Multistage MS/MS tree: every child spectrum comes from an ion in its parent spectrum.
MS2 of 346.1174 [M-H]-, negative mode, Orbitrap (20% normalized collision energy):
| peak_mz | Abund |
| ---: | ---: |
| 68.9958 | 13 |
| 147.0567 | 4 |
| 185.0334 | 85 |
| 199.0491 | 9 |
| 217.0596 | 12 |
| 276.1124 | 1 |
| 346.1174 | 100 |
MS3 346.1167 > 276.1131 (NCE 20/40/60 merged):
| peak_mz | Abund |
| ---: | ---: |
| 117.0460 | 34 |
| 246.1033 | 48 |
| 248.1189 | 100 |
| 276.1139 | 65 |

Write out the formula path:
C18H15F3N3O- -(CHF3)-> C17H14N3O-
Which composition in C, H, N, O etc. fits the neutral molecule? C18H16F3N3O
Propose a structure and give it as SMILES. Cc1cc(C)cc(NC(=O)Cn2c(C(F)(F)F)nc3ccccc32)c1
